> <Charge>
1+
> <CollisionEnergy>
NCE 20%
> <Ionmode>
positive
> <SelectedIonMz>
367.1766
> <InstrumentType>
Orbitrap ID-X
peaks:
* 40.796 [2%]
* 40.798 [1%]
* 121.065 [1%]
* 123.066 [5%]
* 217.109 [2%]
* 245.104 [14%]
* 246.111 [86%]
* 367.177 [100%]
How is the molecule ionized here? [M+H]+
Formula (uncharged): C20H22N4O3
Please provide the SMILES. COc1ccc(COc2ccc(Cc3cnc(N)nc3N)cc2OC)cc1
